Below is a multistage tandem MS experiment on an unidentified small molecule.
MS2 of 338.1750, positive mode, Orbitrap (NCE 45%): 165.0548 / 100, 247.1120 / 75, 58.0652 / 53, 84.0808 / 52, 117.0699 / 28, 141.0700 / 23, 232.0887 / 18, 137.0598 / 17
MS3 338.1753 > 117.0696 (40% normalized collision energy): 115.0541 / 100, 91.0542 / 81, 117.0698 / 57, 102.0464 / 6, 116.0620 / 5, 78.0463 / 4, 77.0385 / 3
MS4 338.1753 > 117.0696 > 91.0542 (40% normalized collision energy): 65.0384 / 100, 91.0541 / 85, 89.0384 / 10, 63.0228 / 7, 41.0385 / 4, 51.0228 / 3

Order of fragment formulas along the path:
C21H24NO3+ -(C12H15NO3)-> C9H9+ -(C2H2)-> C7H7+
Precursor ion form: [M+H]+. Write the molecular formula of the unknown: C21H23NO3. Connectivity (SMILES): CN(C)CCC=C1c2ccccc2COc2ccc(CC(=O)O)cc21. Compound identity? Olopatadine.
